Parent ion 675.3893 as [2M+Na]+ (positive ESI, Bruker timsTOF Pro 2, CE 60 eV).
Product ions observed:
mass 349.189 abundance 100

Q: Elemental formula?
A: C20H26N2O2
